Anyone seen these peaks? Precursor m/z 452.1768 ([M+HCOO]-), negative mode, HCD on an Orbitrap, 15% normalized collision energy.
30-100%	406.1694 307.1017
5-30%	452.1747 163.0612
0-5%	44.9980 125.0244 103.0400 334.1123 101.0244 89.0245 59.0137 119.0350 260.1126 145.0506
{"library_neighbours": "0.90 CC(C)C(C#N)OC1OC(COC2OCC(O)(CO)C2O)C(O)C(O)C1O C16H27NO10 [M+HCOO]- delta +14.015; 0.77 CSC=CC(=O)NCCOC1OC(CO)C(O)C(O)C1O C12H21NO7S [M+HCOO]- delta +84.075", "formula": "C17H29NO10", "class": "Organic oxygen compounds > Organooxygen compounds > Carbohydrates and carbohydrate conjugates", "groups": "alcohol, nitrile, glycoside", "smiles": "OC1C(C)OC(OCC2OC(OC(C#N)C(C)C)C(O)C(O)C2O)C(O)C1O"}
